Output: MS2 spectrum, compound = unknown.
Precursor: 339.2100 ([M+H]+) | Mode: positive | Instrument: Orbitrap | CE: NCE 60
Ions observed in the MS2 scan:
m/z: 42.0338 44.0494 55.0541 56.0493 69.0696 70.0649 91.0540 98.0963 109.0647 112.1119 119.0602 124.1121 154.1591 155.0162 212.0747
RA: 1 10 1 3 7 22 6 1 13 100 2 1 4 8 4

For [M+H]+ the neutral molecule weighs 339.2100 - 1.0073 = 338.2027.
Formula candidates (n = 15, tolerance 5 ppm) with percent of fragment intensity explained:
C18H30N2O2S -0.2 ppm, 100%
C16H24F2N6 -1.0 ppm, 93%
C11H27FN8OS +4.3 ppm, 89%
C13H25F3N6O -4.3 ppm, 89%
The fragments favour C18H30N2O2S (-0.2 ppm; RDBE 5).
Observed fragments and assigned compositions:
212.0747 C10H14NO2S+, loss of C8H17N
155.0162 C7H7O2S+, loss of C11H24N2
154.1591 C10H20N+, loss of C8H11NO2S
112.1119 C7H14N+, loss of C11H17NO2S
91.0540 C7H7+, loss of C11H24N2O2S
70.0649 C4H8N+, loss of C14H23NO2S
69.0696 C5H9+, loss of C13H22N2O2S
44.0494 C2H6N+, loss of C16H25NO2S
Substructures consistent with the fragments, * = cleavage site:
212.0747 *C(C)N(C)S(=O)(=O)c1cccc(C)c1
155.0162 *S(=O)(=O)c1cccc(C)c1
154.1591 *C(C)CCN1CCC(C)CC1
112.1119 *CN1CCC(C)CC1
The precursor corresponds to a C18H30N2O2S species with structure Cc1cccc(S(=O)(=O)N(C)C(C)CCN2CCC(C)CC2)c1.
